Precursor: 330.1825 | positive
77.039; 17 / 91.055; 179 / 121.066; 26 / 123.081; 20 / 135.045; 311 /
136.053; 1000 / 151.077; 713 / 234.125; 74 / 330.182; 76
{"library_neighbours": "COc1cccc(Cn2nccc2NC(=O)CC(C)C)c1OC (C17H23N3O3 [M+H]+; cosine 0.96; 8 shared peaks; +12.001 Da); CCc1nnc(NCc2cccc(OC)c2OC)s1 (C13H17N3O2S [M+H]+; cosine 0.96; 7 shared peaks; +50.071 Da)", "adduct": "[M+H]+", "candidate_formulas": "C11H23N9OS (+1.8 ppm), C18H23N3O3 (+3.9 ppm), C14H29ClFNO4 (-5.1 ppm), C18H26ClF2N (+9.2 ppm); 34 CHNOPSFCl formulas within 10 ppm", "formula": "C18H23N3O3", "groups": "amide, methoxy, benzene ring, pyrazole", "smiles": "COc1cccc(Cn2nccc2NC(=O)C2CCCC2)c1OC", "instrument": "Bruker timsTOF Pro 2", "collision_energy": "20/40/60 eV combined"}
